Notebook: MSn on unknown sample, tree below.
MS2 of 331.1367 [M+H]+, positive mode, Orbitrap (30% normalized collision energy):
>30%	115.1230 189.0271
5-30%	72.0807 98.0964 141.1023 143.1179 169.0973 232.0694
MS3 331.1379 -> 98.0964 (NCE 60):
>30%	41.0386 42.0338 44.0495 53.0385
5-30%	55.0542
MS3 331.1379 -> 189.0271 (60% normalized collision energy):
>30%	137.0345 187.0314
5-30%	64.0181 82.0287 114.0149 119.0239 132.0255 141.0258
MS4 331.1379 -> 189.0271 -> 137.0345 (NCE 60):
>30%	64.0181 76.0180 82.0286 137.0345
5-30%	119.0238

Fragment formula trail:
C14H18F3N4O2+ -(C8H6F3N3O2)-> C6H12N+
C14H18F3N4O2+ -(C7H14N2O)-> C7H4F3N2O+
{"formula": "C14H17F3N4O2", "smiles": "CC(C)C1C(=O)NCCN1C(=O)Nc1ccc(C(F)(F)F)nc1"}
